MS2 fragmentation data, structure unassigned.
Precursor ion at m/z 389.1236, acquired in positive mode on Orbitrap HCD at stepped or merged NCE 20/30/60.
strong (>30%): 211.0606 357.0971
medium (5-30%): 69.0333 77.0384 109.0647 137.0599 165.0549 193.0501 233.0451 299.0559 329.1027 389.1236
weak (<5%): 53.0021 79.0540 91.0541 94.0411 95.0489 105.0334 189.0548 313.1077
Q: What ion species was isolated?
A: [M+H]+
Q: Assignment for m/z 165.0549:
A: C9H9O3+
Q: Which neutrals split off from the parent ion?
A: CH4O (methanol) to 357.0971
Q: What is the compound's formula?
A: C20H20O8
Q: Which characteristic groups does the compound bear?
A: ester; ketone; methoxy; benzene ring
Q: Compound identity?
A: 3-O-methylfunicone
Q: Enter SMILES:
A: CC=Cc1occ(C(=O)c2c(OC)cc(OC)cc2C(=O)OC)c(=O)c1OC
Q: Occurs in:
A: Talaromyces pinophilus
